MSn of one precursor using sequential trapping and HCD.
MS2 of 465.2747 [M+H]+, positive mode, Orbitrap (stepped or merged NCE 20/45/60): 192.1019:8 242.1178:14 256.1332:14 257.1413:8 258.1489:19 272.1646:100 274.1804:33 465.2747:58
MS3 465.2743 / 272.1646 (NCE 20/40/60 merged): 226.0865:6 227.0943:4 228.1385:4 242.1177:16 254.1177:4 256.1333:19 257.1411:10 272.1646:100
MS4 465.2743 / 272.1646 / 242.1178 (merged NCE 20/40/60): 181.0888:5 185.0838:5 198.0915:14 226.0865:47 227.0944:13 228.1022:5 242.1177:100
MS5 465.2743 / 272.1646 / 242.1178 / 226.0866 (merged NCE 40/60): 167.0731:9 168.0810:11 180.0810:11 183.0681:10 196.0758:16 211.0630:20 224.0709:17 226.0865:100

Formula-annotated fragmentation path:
C28H37N2O4+, minus C11H15NO2 gives C17H22NO2+, minus C2H6 gives C15H16NO2+, minus CH4 gives C14H12NO2+
Which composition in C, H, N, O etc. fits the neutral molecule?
C28H36N2O4
Which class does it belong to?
Emetine alkaloids
What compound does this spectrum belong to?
Psychotrine
Predicted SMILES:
CCC1CN2CCc3cc(OC)c(OC)cc3C2CC1CC1=NCCc2cc(O)c(OC)cc21
